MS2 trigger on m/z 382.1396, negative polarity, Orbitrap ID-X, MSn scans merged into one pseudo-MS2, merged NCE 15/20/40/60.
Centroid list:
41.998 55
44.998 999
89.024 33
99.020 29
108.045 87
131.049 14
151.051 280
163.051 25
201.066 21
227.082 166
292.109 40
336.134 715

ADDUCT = [M+HCOO]-
FORMULA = C19H19N3O3
FRAGMENTS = 336.134 C19H18N3O3-; 227.082 C13H11N2O2-; 151.051 C7H7N2O2-; 108.045 C6H6NO-; 41.998 CNO-
DIAGNOSTIC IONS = 41.998 = cyanate
RDBE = 12
SMILES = Cc1ccc(-c2nc(CCNC(=O)c3ccc(=O)n(C)c3)co2)cc1
